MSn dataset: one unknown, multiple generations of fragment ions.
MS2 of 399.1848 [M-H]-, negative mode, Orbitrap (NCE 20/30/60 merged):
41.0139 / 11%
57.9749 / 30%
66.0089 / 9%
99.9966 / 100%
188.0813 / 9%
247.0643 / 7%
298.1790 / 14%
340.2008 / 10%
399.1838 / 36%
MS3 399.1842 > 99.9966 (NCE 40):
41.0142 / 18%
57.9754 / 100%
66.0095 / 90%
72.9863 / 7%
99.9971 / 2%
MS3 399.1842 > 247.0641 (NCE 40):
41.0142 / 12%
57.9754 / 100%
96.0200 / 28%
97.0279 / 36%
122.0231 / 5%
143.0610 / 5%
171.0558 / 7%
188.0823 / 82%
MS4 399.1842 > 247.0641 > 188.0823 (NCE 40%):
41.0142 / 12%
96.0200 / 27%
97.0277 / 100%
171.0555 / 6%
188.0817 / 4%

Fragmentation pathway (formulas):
C21H27N4O2S- -(C19H25NO2)-> C2H2N3S-
Q: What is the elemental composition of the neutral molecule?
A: C21H28N4O2S
Q: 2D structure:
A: CC(C)C1CCC(C(=O)NC(Cc2ccccc2)C(=O)Nc2nncs2)CC1
Q: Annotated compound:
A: N-)(2R)-1-oxo-3-phenyl-1-(1,3,4-thiadiazol-2-ylamino)propan-2-yl(-4-propan-2-ylcyclohexane-1-carboxamide
